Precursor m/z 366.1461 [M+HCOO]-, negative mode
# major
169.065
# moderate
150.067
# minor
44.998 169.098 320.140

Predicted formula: C19H19N3O2. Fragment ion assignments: 169.065 C12H9O-, 150.067 C7H8N3O-. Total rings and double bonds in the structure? 12. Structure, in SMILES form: c1cccc(OCCNC(=O)c2cc(C)[nH]n2)c1-c1ccccc1. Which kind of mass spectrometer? Orbitrap ID-X. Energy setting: 20% (normalized).
